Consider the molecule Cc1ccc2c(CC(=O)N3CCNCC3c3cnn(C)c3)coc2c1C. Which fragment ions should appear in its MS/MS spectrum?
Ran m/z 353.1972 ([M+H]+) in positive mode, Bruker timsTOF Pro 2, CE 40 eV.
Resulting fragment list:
131.0860,4 "C10H11+"; 150.0356,10 "C11H4N+"; 159.0809,100 "C11H11O+"; 187.0758,8 "C12H11O2+"; 202.1231,6 "C13H16NO+"; 218.1545,28; 230.1179,32 "C14H16NO2+"
Collision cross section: 190.4
